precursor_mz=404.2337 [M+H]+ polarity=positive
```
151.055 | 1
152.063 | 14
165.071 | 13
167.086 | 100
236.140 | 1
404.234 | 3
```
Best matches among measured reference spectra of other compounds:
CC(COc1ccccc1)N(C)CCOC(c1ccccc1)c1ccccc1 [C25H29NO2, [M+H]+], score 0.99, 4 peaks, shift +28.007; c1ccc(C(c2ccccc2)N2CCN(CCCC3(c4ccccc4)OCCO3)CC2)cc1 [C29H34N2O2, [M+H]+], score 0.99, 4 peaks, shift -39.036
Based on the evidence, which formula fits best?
C25H29N3O2
RDBE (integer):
13
Structure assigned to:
2-[4-(diphenylmethyl)piperazin-1-yl]-N-[1-(furan-2-yl)ethyl]acetamide
Structural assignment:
CC(NC(=O)CN1CCN(C(c2ccccc2)c2ccccc2)CC1)c1ccco1
MS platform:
Bruker timsTOF Pro 2
Energy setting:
stepped 20/40/60 eV
Collision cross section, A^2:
199.0
